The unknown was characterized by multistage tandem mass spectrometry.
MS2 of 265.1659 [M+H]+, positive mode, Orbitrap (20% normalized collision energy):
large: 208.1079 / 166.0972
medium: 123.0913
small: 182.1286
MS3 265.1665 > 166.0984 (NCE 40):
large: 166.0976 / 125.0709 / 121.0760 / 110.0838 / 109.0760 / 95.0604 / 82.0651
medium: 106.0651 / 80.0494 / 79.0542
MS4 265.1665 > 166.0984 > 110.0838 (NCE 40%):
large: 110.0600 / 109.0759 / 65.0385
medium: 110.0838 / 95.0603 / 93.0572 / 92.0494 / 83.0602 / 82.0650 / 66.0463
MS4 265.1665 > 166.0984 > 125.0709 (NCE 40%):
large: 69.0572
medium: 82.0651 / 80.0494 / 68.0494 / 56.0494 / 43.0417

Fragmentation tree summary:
C13H21N4O2+ -(C5H9NO)-> C8H12N3O+ -(C2H2NO)-> C6H10N2+
C13H21N4O2+ -(C5H9NO)-> C8H12N3O+ -(C2H3N)-> C6H9N2O+
1. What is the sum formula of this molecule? C13H20N4O2
2. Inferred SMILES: Cc1nc(CC2CCN(C(=O)NC3CC3)CC2)no1
